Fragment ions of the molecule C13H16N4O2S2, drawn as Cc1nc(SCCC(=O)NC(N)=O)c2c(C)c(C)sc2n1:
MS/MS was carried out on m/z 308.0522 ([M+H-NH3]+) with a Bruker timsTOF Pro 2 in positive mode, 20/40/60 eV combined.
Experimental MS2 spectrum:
91.056 [5], 95.992 [6], 115.054 [15]
117.070 [10], 127.056 [36], 137.031 [7]
145.065 [49], 150.039 [7], 152.054 [18]
162.029 [6], 177.048 [26] C9H9N2S+, 177.067 [8]
195.004 [6] C8H7N2S2+, 210.030 [7], 211.037 [100] C9H11N2S2+
265.049 [8] C12H13N2OS2+, 308.052 [30] C13H14N3O2S2+
CCS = 166.5
